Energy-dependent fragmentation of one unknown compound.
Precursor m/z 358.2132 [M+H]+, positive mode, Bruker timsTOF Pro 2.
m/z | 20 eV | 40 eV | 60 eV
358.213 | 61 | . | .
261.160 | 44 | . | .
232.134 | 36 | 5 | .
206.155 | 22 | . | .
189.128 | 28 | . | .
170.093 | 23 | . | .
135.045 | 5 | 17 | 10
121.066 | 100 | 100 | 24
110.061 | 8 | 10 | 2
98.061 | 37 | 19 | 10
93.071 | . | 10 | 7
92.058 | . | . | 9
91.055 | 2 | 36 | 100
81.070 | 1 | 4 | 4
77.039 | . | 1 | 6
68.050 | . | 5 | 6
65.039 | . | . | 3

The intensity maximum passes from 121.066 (C8H9O+) at low energy to 91.055 (C7H7+) at high energy.
Fragmentation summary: 261.160 C15H21N2O2+; 232.134 C14H18NO2+; 206.155 C13H20NO+; 189.128 C13H17O+; 170.093 C7H12N3O2+; 121.066 C8H9O+; 98.061 C5H8NO+; 93.071 C7H9+. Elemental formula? C20H27N3O3. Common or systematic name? 1-[(3,5-dimethyl-1,2-oxazol-4-yl)methyl]-3-{[1-(2-methoxyphenyl)cyclopentyl]methyl}urea. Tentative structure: COc1ccccc1C1(CNC(=O)NCc2c(C)noc2C)CCCC1.
